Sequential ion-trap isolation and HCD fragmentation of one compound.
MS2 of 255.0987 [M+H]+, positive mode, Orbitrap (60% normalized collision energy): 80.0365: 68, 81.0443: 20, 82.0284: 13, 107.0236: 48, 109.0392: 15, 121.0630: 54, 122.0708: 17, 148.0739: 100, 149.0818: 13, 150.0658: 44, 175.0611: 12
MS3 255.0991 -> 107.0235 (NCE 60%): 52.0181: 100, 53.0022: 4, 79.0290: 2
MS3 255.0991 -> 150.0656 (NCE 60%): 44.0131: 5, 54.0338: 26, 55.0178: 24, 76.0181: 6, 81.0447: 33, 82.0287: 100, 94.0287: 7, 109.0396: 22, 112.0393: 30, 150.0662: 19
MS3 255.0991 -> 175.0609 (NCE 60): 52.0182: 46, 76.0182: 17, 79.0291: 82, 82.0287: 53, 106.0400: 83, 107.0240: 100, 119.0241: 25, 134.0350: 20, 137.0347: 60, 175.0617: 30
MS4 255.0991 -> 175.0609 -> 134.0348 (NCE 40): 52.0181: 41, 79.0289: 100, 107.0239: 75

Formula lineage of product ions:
C12H11N6O+ -(C7H8N4)-> C5H3N2O+
C12H11N6O+ -(C4H4N2)-> C8H7N4O+ -(C2H3N)-> C6H4N3O+
1. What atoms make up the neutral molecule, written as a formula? C12H10N6O
2. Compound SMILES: Cc1nc2ccc(NC(=O)c3cncnc3)cn2n1
